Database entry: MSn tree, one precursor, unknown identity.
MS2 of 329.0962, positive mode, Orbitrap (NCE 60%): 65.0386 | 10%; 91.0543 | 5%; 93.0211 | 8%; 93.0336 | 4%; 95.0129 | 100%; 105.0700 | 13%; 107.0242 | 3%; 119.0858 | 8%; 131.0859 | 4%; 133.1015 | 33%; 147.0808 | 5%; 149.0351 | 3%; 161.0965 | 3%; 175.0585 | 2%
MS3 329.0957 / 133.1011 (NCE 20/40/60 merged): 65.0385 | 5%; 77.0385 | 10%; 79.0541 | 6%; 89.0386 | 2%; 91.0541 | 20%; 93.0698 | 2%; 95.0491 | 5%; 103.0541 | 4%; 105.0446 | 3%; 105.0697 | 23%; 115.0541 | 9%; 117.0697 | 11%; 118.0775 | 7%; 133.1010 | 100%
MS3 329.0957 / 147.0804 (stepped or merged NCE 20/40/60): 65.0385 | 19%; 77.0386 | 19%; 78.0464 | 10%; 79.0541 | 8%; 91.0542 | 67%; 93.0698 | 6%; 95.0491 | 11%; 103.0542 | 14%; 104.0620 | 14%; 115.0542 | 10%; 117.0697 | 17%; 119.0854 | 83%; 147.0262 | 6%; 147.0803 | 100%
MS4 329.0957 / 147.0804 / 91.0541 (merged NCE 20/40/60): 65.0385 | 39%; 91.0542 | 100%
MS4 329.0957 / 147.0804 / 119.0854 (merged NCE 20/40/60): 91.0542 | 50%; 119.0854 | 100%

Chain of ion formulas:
C17H17N2O3S+, minus C7H4N2O3S gives C10H13+
C17H17N2O3S+, minus C7H6N2O2S gives C10H11O+, minus C3H4O gives C7H7+
C17H17N2O3S+, minus C7H6N2O2S gives C10H11O+, minus CO gives C9H11+
Adduct	[M+H]+
Formula	C17H16N2O3S
Smiles	c1(C)cc(C)cc(C)c1C(=O)CSc1nnc(-c2ccco2)o1
Name	2-(5-(2-furyl)(1,3,4-oxadiazol-2-ylthio))-1-(2,4,6-trimethylphenyl)ethan-1-one
